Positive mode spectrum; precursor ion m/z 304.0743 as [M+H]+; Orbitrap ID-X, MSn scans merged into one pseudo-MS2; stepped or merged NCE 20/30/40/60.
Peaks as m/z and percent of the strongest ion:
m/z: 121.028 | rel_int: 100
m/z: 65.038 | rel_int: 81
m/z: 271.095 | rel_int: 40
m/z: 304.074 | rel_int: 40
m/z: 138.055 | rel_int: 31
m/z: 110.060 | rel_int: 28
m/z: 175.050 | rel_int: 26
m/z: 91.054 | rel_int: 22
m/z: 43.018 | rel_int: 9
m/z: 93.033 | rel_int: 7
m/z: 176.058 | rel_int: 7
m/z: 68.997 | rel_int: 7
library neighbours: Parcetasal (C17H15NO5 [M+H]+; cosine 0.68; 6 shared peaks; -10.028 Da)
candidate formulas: C10H17F3NO2PS (+0.2 ppm), C12H15FNO5P (-0.5 ppm), C14H13N3O3S (-2.4 ppm), C14H10F5NO (-4.1 ppm); 26 CHNOPSFCl formulas within 5 ppm
formula: C14H13N3O3S
fragments: 175.050 C9H7N2O2+, 138.055 C7H8NO2+, 121.028 C7H5O2+, 110.060 C6H8NO+, 65.038 C5H5+
smiles: Cc1nc(SCC2=NNC(=O)c3ccccc3O2)oc1C
